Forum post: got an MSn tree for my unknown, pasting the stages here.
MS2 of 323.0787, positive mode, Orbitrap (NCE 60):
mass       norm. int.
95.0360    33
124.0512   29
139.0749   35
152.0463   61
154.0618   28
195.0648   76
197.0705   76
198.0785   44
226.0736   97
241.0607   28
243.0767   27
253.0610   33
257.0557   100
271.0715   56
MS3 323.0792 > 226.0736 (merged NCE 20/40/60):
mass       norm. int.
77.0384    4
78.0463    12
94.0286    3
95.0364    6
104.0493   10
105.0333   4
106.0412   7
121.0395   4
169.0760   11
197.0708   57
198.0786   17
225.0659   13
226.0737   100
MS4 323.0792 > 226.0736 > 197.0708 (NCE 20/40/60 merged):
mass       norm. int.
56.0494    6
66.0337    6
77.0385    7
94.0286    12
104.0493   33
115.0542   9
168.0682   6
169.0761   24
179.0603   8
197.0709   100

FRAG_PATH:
C15H16ClN2O4+ -(C2H6ClO2)-> C13H10N2O2+ -(CHO)-> C12H9N2O+
{"adduct": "[M+H]+", "formula": "C15H15ClN2O4", "smiles": "O(C)c1cc(C(=O)Nc2cccc(Cl)n2)cc(OC)c1OC"}
